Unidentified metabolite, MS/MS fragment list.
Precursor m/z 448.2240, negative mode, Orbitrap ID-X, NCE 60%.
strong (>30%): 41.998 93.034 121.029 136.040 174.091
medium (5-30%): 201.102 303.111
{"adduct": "[M-H]-", "formula": "C26H31N3O4", "smiles": "CCC(=O)Nc1ccc2c(c1)CN(C(=O)c1ccccc1OC)C(C(=O)N1CCCCC1)C2", "name": "N-[2-(2-METHOXYBENZOYL)-3-(PIPERIDINE-1-CARBONYL)-1,2,3,4-TETRAHYDROISOQUINOLIN-7-YL]PROPANAMIDE"}
